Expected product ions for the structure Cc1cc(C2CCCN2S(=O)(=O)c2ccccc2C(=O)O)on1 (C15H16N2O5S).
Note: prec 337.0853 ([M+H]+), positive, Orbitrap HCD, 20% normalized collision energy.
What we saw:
136.076 | 100 / 319.075 | 55 / 153.102 | 19 / 70.065 | 17 / 184.990 | 17 / 81.033 | 10 / 108.081 | 6 / 82.029 | 4 / 196.006 | 4 / 84.044 | 3 / 95.049 | 3 / 67.054 | 2
